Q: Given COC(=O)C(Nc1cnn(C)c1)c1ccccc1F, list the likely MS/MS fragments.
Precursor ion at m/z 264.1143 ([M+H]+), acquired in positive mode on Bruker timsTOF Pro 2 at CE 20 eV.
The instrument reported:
mz 97.064 intensity 23
mz 139.056 intensity 29
mz 163.067 intensity 8
mz 167.051 intensity 8
mz 177.083 intensity 2
mz 184.088 intensity 4
mz 190.078 intensity 18
mz 204.094 intensity 100
mz 232.089 intensity 7
mz 264.115 intensity 52
Ion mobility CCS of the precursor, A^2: 160.0
